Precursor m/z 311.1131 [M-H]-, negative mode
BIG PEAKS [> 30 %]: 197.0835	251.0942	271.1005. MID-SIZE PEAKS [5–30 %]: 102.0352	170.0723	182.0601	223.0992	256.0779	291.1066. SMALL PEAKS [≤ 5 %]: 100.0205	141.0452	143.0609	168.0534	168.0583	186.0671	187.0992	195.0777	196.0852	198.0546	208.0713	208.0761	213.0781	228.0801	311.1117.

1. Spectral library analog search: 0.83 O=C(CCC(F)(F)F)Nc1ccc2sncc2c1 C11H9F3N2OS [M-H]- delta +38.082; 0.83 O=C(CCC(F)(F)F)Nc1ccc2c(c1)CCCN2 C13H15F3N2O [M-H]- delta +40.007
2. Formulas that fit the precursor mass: C14H15F3N4O (+1.9 ppm), C16H24O2S2 (-4.5 ppm), C11H19F3N4OS (-8.9 ppm); 43 CHNOPSFCl formulas within 10 ppm
3. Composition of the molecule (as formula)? C14H15F3N4O
4. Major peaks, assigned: 291.1066 C14H13F2N4O-; 271.1005 C14H12FN4O-; 251.0942 C14H11N4O-; 223.0992 C13H11N4-; 197.0835 C11H9N4-
5. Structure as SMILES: Cn1cc(Nc2cccc(NC(=O)CCC(F)(F)F)c2)cn1
6. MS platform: Bruker timsTOF Pro 2
7. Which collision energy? stepped 20/40/60 eV
8. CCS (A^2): 172.5
